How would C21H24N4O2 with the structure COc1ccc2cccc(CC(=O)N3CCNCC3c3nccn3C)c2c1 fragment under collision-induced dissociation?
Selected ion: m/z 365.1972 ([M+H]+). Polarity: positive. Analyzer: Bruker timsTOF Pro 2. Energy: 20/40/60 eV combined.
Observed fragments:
strong (>30%): 365.197 171.081 83.060
medium (5-30%): 97.076 283.144 167.129 128.062 85.076 71.060 124.087
weak (<5%): 156.057 242.118 150.103
